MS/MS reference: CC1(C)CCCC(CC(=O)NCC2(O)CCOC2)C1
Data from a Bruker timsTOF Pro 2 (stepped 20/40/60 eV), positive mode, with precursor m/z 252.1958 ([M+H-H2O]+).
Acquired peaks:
dominant: 83.049 [C5H7O+]; 252.196 [C15H26NO2+]. intermediate: 69.070 [C5H9+]; 82.066 [C5H8N+]; 100.076 [C5H10NO+]; 153.129 [C10H17O+]. minor: 65.038 [C5H5+]; 80.050 [C5H6N+]; 83.085 [C6H11+]; 170.154 [C10H20NO+].
